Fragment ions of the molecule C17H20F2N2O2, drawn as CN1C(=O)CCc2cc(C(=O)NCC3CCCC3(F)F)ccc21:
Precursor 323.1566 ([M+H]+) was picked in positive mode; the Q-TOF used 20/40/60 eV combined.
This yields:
1) 323.157   27 (C17H21F2N2O2+)
2) 303.151   16 (C17H20FN2O2+)
3) 188.071   100 (C11H10NO2+)
4) 160.076   8 (C10H10NO+)
5) 142.066   3 (C10H8N+)
6) 132.081   8 (C9H10N+)
7) 118.065   4 (C8H8N+)
8) 117.058   7 (C8H7N+)
9) 115.055   3 (C9H7+)
10) 99.061   2 (C6H8F+)
11) 91.055   3 (C7H7+)
12) 79.055   3 (C6H7+)
Ion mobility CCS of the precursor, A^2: 177.8
